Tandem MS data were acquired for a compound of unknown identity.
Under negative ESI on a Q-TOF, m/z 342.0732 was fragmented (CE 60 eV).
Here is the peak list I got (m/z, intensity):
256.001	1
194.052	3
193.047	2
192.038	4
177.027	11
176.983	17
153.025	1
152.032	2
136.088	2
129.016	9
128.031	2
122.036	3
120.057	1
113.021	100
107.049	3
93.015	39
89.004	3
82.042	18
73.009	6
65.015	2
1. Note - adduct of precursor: [M-H]-
2. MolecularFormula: C14H15F2N3O3S
3. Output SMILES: O=S(=O)(Nc1ccnn1C1CCCOC1)c1cc(F)cc(F)c1
